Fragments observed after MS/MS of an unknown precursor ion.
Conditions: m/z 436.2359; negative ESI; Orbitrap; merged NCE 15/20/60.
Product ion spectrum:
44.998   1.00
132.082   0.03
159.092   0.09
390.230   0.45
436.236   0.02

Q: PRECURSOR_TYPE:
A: [M+HCOO]-
Q: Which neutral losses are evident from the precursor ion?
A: CH2O2 (formic acid from the adduct) to 390.230
Q: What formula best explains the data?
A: C23H29N5O
Q: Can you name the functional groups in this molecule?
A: nitrile, urea, benzene ring, pyrazole
Q: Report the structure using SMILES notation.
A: CC(C)(C#N)c1ccc(NC(=O)NC2CCCc3cn(C4CCCC4)nc32)cc1
